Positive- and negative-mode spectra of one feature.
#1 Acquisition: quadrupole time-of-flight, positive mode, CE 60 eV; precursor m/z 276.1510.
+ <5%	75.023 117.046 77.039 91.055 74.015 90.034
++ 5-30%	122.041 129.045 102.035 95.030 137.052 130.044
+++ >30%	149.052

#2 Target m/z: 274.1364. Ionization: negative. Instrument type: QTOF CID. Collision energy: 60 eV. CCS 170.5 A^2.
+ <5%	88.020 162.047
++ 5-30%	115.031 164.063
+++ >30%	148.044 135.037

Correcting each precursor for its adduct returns 275.1437 from 276.1510 as [M+H]+, 275.1437 from 274.1364 as [M-H]-.
{"formula": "C15H18FN3O", "fragments": "from the [M-H]- precursor, 164.063 C8H7FN3-, 148.044 C8H5FN2-, 135.037 C7H4FN2-", "smiles": "O=C(CCCC1CC1)NCc1nc2c(F)cccc2[nH]1", "name": "4-cyclopropyl-N-[(4-fluoro-1H-1,3-benzodiazol-2-yl)methyl]butanamide"}
